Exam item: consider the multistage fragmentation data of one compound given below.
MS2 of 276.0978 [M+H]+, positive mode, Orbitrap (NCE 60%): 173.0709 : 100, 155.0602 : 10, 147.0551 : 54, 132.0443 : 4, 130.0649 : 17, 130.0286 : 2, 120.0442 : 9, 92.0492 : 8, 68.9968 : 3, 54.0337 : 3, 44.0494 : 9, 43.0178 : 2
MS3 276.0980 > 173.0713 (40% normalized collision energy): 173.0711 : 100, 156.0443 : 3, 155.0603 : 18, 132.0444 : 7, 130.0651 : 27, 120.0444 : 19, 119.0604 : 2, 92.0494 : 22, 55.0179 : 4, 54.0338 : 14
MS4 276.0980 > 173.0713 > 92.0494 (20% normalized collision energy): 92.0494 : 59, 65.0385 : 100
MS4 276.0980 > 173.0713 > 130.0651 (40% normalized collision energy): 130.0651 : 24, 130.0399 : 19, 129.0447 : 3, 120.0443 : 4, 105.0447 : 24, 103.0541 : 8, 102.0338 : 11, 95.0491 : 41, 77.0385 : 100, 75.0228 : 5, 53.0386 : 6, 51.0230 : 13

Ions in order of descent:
C13H14N3O4+ -(C3H5NO3)-> C10H9N2O+ -(CHNO)-> C9H8N+
Molecular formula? C13H13N3O4
Assigned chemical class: Benzodiazines
Any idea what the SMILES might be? CC(NC(=O)CC(=O)O)c1nc(=O)c2ccccc2[nH]1
